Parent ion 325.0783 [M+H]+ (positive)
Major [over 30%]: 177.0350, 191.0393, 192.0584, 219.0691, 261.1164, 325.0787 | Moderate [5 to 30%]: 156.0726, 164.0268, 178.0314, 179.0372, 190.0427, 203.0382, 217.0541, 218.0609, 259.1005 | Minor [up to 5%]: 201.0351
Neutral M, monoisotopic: 324.0699. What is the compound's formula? C15H17ClN2O2S. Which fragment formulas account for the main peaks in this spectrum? 261.1164 C15H18ClN2+; 259.1005 C15H16ClN2+; 219.0691 C12H12ClN2+; 217.0541 C12H10ClN2+; 203.0382 C11H8ClN2+; 190.0427 C11H9ClN+; 179.0372 C9H8ClN2+; 164.0268 C9H7ClN+. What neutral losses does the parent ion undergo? O2S (sulfur dioxide) to 261.1164. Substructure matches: sulfone; benzene ring; pyridine; aryl chloride. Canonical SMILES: CC1CN(c2ccnc3ccc(Cl)cc23)CC(C)S1(=O)=O. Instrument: Bruker timsTOF Pro 2. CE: 40 eV. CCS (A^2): 171.9.
